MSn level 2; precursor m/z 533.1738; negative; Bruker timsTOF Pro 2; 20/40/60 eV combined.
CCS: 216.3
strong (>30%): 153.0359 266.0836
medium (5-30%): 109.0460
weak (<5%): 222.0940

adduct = [2M-H]-
neutral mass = 267.0907
formula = C13H14FNO4
fragments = 266.0836 C13H13FNO4-, 109.0460 C7H6F-
rdbe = 7
smiles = Cc1cc(C(=O)N2CCOCC2C(=O)O)ccc1F
